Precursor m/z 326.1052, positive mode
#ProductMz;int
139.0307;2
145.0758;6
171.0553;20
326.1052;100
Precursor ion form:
[M+H]+
What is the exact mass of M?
325.0982
Neutral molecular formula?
C18H16ClN3O
Can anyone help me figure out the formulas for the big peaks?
171.0553 C10H7N2O+; 145.0758 C9H9N2+
Give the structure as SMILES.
c1(C(=O)NCCc2ccc(Cl)cc2)cccn1-c1cccnc1
Proposed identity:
N-[2-(4-CHLOROPHENYL)ETHYL]-1-(PYRIDIN-3-YL)-1H-PYRROLE-2-CARBOXAMIDE
MS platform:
Orbitrap ID-X
Energy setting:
20% (normalized)
